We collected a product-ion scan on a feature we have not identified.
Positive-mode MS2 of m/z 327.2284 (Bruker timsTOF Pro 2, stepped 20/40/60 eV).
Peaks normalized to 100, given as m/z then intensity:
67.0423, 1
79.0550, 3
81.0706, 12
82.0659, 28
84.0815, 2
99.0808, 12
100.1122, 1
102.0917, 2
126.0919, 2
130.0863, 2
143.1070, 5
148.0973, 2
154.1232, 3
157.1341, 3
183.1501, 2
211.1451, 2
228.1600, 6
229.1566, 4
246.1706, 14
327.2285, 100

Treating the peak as [M+H]+ leaves a neutral of 327.2284 - 1.0073 = 326.2211 Da.
There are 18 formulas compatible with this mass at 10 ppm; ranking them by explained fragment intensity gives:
C17H30N2O4 +1.7 ppm, 97%
C13H26N8O2 +10.0 ppm, 75%
C15H27FN6O -5.9 ppm, 67%
C18H26N6 -2.4 ppm, 45%
C17H31ClN4 -8.0 ppm, 45%
Best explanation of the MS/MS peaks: C17H30N2O4 (+1.7 ppm, RDBE 4).
Proposed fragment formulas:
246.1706 C12H24NO4+, loss of C5H7N
228.1600 C12H22NO3+, loss of C5H9NO
99.0808 C6H11O+, loss of C11H20N2O3
82.0659 C5H8N+, loss of C12H23NO4
81.0706 C6H9+, loss of C11H22N2O4
Substructures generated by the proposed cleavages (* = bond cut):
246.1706 *OC(C)CN(*)C(=O)C(C)OCC1CCCCO1
228.1600 *C(C)CN(*)C(=O)C(C)OCC1CCCCO1
99.0808 *CC1CCCCO1
82.0659 *CC1(*)CCNC1
The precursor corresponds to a C17H30N2O4 species with structure CC1CN(C(=O)C(C)OCC2CCCCO2)CC2(CCNC2)O1.
